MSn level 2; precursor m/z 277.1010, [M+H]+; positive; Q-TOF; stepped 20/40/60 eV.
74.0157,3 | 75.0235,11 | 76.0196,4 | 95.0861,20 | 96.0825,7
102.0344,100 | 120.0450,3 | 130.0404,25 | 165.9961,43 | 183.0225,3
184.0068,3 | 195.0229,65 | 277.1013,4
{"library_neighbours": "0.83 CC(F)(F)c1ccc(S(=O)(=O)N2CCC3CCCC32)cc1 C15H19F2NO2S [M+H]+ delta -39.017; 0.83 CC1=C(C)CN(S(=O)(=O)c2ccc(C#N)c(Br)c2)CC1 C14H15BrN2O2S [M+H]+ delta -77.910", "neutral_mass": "276.0932", "candidate_formulas": "C12H10F2N6 (+0.8 ppm), C14H16N2O2S (+1.7 ppm), C11H20ClF3S (+3.9 ppm); 36 CHNOPSFCl formulas within 10 ppm", "formula": "C14H16N2O2S", "smiles": "CC1=C(C)CN(S(=O)(=O)c2ccccc2C#N)CC1"}
